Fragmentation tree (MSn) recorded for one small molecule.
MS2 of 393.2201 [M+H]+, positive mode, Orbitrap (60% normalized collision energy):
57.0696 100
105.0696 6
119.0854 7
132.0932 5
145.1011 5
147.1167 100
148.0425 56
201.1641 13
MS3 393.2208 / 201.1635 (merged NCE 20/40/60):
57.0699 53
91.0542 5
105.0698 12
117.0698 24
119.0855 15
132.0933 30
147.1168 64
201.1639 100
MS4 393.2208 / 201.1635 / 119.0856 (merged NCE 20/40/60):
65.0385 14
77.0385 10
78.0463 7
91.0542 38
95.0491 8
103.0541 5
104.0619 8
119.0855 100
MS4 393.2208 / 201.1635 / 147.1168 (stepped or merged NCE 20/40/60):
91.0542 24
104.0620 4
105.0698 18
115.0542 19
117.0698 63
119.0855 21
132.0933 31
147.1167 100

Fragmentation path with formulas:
C21H33N2O3S+, minus C6H12N2O3S gives C15H21+, minus C6H10 gives C9H11+
C21H33N2O3S+, minus C6H12N2O3S gives C15H21+, minus C4H6 gives C11H15+
formula: C21H32N2O3S
name: N-[1-(4-tert-butylphenyl)cyclopentyl]-2-(1,1-dioxo-1lambda6-thiomorpholin-4-yl)acetamide
smiles: c1cc(C(C)(C)C)ccc1C1(NC(=O)CN2CCS(=O)(=O)CC2)CCCC1
